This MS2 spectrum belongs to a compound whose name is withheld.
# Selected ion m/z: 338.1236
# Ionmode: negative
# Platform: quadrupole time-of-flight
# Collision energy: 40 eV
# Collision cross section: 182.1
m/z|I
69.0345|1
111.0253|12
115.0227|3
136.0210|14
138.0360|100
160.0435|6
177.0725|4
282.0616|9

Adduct [M-H]- -> M = 338.1236 + 1.0073 = 339.1309 Da
formula_candidates=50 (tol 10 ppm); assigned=C17H22FNO3S; error=+1.3 ppm; rdbe=7
Here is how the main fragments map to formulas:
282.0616 C13H13FNO3S-, loss of C4H8
177.0725 C11H10FO-, loss of C6H11NO2S
160.0435 C6H10NO2S-, loss of C11H11FO
138.0360 C7H5FNO-, loss of C10H16O2S
136.0210 C7H3FNO-, loss of C10H18O2S
111.0253 C6H4FO-, loss of C11H17NO2S
Each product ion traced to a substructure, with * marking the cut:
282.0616 *Oc1cc(F)ccc1C(*)NC(=O)C1(O)CCSCC1
177.0725 *C1CC(C)(C)Oc2cc(F)ccc21
160.0435 *NC(=O)C1(O)CCSCC1
111.0253 *Oc1cc(F)ccc1*
Which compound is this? N-(7-fluoro-2,2-dimethyl-3,4-dihydro-2H-1-benzopyran-4-yl)-4-hydroxythiane-4-carboxamide, C17H22FNO3S, SMILES CC1(C)CC(NC(=O)C2(O)CCSCC2)c2ccc(F)cc2O1.
